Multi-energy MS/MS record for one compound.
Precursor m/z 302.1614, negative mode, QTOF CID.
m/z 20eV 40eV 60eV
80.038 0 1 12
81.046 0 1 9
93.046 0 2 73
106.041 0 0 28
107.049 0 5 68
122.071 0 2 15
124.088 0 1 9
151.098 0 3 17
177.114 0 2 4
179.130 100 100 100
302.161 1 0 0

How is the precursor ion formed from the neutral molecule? [M-H]-
For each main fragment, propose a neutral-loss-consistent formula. 179.130 C9H15N4-; 151.098 C7H11N4-; 122.071 C6H8N3-; 106.041 C5H4N3-; 93.046 C5H5N2-; 80.038 C4H4N2-
Assigned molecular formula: C15H21N5O2
Please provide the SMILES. N1(C(=O)NCc2ccoc2)CCN(CC)C(c2ncc[nH]2)C1
